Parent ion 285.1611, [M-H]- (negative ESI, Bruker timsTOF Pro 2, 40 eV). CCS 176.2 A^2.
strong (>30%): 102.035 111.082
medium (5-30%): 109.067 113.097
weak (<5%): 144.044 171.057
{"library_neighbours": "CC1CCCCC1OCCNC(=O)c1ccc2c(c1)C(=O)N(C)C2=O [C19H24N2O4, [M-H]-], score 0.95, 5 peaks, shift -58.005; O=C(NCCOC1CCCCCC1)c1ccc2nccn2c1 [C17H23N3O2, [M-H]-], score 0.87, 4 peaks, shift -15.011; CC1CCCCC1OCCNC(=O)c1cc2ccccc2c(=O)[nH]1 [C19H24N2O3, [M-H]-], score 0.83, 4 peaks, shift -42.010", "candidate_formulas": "C17H22N2O2 (+0.9 ppm), C10H22N8S (-1.5 ppm), C14H23FN2O3 (-3.1 ppm), C12H22F4N2O (+5.4 ppm); 16 CHNOPSFCl formulas within 10 ppm", "formula": "C17H22N2O2", "fragments": "171.057 C10H7N2O-, 113.097 C7H13O-, 111.082 C7H11O-, 109.067 C7H9O-, 102.035 C7H4N-", "smiles": "N(CCOC1CCCCC1C)C(=O)c1ccc(C#N)cc1"}
